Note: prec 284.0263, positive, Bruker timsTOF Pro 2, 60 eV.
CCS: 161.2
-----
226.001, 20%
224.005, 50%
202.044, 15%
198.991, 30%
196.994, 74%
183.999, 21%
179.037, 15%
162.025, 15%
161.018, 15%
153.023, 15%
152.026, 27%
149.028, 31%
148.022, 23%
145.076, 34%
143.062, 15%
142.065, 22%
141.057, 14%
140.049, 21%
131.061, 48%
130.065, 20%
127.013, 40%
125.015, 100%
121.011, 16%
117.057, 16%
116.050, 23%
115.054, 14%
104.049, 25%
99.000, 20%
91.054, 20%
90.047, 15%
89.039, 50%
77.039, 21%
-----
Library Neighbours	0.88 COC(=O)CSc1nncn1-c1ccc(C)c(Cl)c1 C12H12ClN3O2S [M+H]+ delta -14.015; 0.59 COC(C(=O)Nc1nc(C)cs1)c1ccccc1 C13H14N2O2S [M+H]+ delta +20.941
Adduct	[M+H]+
Formula	C11H10ClN3O2S
Fragments	224.005 C9H7ClN3S+; 125.015 C7H6Cl+; 89.039 C7H5+
Diagnostic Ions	125.015 = chlorobenzyl, 77.039 = phenyl
Groups	carboxylic acid; thioether; benzene ring; aryl chloride
Smiles	c1(C)ccc(-n2cnnc2SCC(=O)O)cc1Cl
Name	2-{[4-(3-chloro-4-methylphenyl)-4H-1,2,4-triazol-3-yl]sulfanyl}acetic acid
